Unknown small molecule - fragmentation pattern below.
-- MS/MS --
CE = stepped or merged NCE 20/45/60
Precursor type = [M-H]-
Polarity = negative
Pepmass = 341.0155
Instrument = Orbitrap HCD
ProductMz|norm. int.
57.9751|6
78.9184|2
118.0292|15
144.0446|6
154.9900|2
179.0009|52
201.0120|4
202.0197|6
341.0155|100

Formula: C17H11ClN2O2S
Rdbe: 13
Smiles: O=C(Nc1nc2c(s1)COc1ccccc1-2)c1ccccc1Cl
